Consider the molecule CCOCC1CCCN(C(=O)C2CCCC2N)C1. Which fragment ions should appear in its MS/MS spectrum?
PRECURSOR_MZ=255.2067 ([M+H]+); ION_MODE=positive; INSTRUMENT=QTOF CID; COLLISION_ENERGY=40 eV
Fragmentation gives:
Dominant [>30%] | 98.097 [C6H12N+],144.139 [C8H18NO+]
Intermediate [5-30%] | 84.082 [C5H10N+],112.076 [C6H10NO+],67.055 [C5H7+],69.071 [C5H9+],95.050 [C6H7O+]
Minor [<5%] | 94.066 [C6H8N+],70.066 [C4H8N+],81.071 [C6H9+],96.081 [C6H10N+],212.165 [C12H22NO2+]
